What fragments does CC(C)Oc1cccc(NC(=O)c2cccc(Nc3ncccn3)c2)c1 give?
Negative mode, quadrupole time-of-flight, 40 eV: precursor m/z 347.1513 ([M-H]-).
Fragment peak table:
92.0250 <5>
134.0249 <100>
169.0643 <8>
170.0722 <4>
252.0781 <7>
260.0837 <8>
303.0895 <62>
305.1038 <14>
347.1533 <5>
Ion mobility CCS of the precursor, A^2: 198.6
